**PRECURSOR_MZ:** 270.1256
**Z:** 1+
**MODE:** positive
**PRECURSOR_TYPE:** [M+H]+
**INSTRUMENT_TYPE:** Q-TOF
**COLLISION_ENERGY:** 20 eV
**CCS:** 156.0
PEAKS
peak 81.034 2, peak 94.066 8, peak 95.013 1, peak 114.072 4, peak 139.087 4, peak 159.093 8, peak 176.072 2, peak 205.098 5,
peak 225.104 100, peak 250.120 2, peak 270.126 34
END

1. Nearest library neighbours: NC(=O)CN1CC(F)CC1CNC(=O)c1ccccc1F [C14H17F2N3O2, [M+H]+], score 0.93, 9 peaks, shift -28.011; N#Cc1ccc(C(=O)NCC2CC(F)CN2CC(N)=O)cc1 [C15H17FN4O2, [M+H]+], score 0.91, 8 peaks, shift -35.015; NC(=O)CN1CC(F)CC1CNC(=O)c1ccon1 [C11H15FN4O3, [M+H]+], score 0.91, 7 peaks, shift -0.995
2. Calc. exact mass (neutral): 269.1176
3. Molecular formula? C12H16FN3O3
4. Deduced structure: NC(=O)CN1CC(F)CC1CNC(=O)c1ccco1
